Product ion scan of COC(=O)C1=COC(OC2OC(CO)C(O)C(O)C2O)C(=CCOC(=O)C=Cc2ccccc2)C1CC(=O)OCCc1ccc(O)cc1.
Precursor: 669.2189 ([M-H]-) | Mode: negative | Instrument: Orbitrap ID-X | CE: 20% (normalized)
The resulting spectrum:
strong (>30%): 147.045 291.086 315.122
medium (5-30%): 101.024 179.035 195.066 359.111 405.132
